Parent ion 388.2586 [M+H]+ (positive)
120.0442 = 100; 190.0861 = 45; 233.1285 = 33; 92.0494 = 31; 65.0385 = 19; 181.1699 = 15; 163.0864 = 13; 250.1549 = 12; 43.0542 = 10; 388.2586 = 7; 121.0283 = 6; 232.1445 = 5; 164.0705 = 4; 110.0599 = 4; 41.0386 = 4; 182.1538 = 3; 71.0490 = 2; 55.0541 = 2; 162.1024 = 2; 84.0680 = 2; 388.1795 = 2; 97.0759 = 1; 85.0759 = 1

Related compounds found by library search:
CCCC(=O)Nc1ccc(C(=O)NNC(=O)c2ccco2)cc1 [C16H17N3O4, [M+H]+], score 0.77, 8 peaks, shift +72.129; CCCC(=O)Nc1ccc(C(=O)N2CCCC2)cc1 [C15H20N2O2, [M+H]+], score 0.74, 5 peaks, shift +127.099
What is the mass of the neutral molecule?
387.2522
Formula:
C22H33N3O3
What's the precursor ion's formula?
C22H34N3O3+
Label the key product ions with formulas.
250.1549 C13H20N3O2+, 233.1285 C13H17N2O2+, 190.0861 C11H12NO2+, 181.1699 C11H21N2+, 163.0864 C9H11N2O+, 120.0442 C7H6NO+, 92.0494 C6H6N+, 65.0385 C5H5+
If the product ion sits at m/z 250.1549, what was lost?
C9H14O
SMILES:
CC(C)C(=O)Nc1ccc(C(=O)NCCNC(=O)CCC2CCCCC2)cc1
MS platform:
Orbitrap ID-X, MSn scans merged into one pseudo-MS2
CE:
NCE 20/30/40/60 merged
